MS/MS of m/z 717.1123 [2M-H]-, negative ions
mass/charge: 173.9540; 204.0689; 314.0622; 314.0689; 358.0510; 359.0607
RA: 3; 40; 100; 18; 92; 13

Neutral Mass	359.0594
Formula	C15H18ClNO5S
Fragments	314.0622 C14H17ClNO3S-; 204.0689 C8H14NO3S-
Groups	carboxylic acid; sulfonamide; benzene ring; aryl chloride
Smiles	O=C(O)c1cc(Cl)cc(S(=O)(=O)N(CC2CCOC2)C2CC2)c1
Instrument	Bruker timsTOF Pro 2
Collision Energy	40 eV
Ccs	251.3
